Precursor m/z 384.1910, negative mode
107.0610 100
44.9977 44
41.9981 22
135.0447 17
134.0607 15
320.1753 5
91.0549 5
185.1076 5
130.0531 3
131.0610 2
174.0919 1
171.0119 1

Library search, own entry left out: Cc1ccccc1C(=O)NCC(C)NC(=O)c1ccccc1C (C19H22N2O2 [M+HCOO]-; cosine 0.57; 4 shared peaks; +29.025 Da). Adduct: [M+HCOO]-. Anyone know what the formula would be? C20H25N3O2. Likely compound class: Benzenoids > Benzene and substituted derivatives > Anilides. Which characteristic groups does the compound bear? amide, aniline nitrogen, benzene ring. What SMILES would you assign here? Cc1ccc(C(=O)NCCCCCC(=O)Nc2ccccc2N)cc1. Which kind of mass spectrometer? Orbitrap ID-X. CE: NCE 60%.
